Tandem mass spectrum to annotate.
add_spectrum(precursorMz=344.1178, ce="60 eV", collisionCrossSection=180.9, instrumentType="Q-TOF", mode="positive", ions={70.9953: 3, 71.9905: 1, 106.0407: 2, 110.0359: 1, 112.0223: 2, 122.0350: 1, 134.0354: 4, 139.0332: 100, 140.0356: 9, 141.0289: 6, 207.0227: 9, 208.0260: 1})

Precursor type [M+H]+; M(neutral) = 344.1178 - 1.0073 = 343.1105 Da.
The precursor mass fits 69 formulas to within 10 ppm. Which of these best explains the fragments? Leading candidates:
C16H17N5O2S +0.7 ppm, 100%
C13H21ClF3N3S +2.5 ppm, 97%
C13H18FN5O3S -2.7 ppm, 100%
C14H22N3O3PS -4.2 ppm, 100%
C15H22ClN3O2S -4.7 ppm, 100%
Rather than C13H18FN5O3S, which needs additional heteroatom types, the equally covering C16H17N5O2S is selected (+0.7 ppm, RDBE 11).
Reading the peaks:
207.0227 C9H7N2O2S+, loss of C7H11N3
139.0332 C6H7N2S+, loss of C10H11N3O2
134.0354 C6H4N3O+, loss of C10H14N2OS
Fragments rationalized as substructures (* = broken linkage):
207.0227 *C(=O)c1cnc2sc(C)c(C)n2c1=O
Best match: Cc1sc2ncc(C(=O)Nc3ccnn3CC3CC3)c(=O)n2c1C [C16H17N5O2S]
